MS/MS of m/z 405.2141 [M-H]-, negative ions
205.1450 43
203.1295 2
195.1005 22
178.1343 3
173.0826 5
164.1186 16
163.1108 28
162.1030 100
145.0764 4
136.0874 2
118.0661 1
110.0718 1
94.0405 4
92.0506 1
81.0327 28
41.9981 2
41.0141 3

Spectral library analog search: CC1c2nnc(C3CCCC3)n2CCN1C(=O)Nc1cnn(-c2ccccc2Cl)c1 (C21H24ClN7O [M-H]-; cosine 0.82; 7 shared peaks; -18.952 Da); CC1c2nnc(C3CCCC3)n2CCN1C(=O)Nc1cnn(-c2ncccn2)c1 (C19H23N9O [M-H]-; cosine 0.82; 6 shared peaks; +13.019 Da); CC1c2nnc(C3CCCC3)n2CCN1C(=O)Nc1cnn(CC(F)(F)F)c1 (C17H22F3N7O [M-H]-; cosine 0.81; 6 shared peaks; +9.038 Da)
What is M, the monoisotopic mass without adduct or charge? 406.2230
Write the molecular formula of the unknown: C21H26N8O
Q: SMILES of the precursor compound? CC1c2nnc(C3CCCC3)n2CCN1C(=O)Nc1ccn(Cc2ccncc2)n1
Which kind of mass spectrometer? Orbitrap ID-X
CE: 60% (normalized)
